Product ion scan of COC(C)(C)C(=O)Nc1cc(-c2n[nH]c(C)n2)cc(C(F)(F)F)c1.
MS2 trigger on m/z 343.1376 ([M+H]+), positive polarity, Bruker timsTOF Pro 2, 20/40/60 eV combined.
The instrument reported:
above 30% of base peak	283.117	311.112	343.138
5-30%	73.065	228.100	243.087	267.086	296.088
below 5%	198.053	199.060	200.066	212.069	215.076	226.060	227.074	244.076	255.102	263.111	295.080
CCS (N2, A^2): 187.9
